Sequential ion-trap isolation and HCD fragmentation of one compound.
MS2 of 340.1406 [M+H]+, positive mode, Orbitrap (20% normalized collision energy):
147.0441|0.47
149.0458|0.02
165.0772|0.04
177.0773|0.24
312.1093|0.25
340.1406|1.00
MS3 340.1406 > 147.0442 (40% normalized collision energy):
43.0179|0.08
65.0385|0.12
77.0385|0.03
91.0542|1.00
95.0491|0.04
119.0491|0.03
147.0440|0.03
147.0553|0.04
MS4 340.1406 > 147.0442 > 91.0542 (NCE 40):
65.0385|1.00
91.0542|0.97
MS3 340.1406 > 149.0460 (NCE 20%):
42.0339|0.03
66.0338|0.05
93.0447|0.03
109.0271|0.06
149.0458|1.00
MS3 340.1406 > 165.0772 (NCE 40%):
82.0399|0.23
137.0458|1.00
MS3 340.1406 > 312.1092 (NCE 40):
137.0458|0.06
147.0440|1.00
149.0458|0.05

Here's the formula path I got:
C17H18N5O3+ -(C8H11N5O)-> C9H7O2+ -(C2O2)-> C7H7+
C17H18N5O3+ -(C11H13NO2)-> C6H5N4O+
C17H18N5O3+ -(C10H9NO2)-> C7H9N4O+
C17H18N5O3+ -(C2H4)-> C15H14N5O3+
1. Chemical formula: C17H17N5O3
2. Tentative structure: CCOc1nccn2c(CNC(=O)c3ccc(C(C)=O)cc3)nnc12
